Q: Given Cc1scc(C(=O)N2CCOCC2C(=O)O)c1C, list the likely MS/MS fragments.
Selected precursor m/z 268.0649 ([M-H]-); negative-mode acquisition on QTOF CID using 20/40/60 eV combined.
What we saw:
70.9966 (5) 96.0043 (5) 111.0275 (86) 155.0172 (100) 268.0660 (15)
Ion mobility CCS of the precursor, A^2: 162.7
